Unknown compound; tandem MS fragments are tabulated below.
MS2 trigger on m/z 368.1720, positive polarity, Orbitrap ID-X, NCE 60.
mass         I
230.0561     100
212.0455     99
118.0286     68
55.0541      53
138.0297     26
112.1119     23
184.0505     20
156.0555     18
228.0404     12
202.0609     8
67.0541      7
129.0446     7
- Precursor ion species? [M+H]+
- Annotation, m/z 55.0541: C4H7+
- Empirical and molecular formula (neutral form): C19H21N5O3
- Compute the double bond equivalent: 12
- Which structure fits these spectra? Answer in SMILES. CC1CCCCCN1C(=O)c1cc(-c2ccco2)n2cnc(C(N)=O)c2n1
